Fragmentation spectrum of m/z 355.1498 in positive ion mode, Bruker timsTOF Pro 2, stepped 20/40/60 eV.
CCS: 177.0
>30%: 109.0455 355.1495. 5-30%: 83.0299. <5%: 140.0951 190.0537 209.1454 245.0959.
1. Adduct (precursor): [M+H]+
2. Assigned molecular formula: C17H23FN2O3S
3. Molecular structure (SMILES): O=C(CS(=O)(=O)C1CC1)N1CCCN(Cc2ccc(F)cc2)CC1
